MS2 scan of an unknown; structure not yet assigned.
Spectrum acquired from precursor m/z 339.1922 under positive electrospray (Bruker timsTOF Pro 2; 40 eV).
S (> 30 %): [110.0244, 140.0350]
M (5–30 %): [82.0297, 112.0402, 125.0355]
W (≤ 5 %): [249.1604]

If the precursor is [M+H]+, then M = 339.1922 - 1.0073 = 338.1849 Da.
Within 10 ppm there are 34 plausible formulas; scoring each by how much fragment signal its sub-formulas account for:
C17H26N2O5 +2.2 ppm, 100%
C15H31FN2OS2 -3.7 ppm, 88%
C15H23FN6O2 -5.1 ppm, 100%
C16H27N4O2P -6.6 ppm, 100%
Parsimony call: C17H26N2O5 (+2.2 ppm, RDBE 6) beats C15H23FN6O2, which covers the fragments equally but needs more heteroatom kinds.
Explaining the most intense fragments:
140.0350 C6H6NO3+, loss of C11H21NO2
125.0355 C5H5N2O2+, loss of C12H22O3
112.0402 C5H6NO2+, loss of C12H21NO3
110.0244 C5H4NO2+, loss of C12H23NO3
82.0297 C4H4NO+, loss of C13H23NO4
Cleaved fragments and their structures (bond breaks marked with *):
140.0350 *Cc1ocnc1C(=O)OC
112.0402 *COCc1ocnc1*
82.0297 *Cc1ocnc1*
Compound: methyl 5-[({[(1-methylcycloheptyl)methyl]carbamoyl}methoxy)methyl]-1,3-oxazole-4-carboxylate. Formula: C17H26N2O5. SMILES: COC(=O)c1ncoc1COCC(=O)NCC1(C)CCCCCC1.
